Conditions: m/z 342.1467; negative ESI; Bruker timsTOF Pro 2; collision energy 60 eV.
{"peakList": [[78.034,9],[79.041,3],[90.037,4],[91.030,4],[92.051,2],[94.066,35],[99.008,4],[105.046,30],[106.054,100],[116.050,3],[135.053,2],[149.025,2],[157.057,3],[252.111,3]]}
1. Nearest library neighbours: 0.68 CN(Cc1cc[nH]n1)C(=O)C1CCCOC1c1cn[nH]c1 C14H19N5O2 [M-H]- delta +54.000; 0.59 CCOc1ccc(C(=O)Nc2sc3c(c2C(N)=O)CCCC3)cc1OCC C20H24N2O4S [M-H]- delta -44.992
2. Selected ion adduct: [M-H]-
3. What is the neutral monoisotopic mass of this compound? 343.1532
4. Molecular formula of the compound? C18H21N3O4
5. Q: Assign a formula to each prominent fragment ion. 106.054 C6H6N2-; 105.046 C6H5N2-; 78.034 C5H4N-
6. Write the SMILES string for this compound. c1c(COC)cccc1CN1C(=O)CC(C(=O)O)C1c1cnn(C)c1
